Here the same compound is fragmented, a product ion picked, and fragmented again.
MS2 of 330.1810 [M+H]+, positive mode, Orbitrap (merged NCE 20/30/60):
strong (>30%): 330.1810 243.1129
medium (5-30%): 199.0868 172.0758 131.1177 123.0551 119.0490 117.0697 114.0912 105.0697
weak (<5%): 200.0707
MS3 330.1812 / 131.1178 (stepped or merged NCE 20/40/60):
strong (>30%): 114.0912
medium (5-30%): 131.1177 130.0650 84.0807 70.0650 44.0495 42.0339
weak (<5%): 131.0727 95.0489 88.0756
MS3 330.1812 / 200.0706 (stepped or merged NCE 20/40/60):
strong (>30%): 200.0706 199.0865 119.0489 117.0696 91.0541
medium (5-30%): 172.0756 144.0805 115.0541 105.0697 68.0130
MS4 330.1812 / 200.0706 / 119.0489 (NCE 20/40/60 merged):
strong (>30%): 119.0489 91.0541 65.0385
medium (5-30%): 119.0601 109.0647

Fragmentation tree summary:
C18H24N3O3+, minus C12H9NO2 gives C6H15N2O+
C18H24N3O3+, minus C6H14N2O gives C12H10NO2+
Formula: C18H23N3O3
Smiles: Cc1ccc(-c2cc(CC(=O)NCCN3CCOCC3)no2)cc1
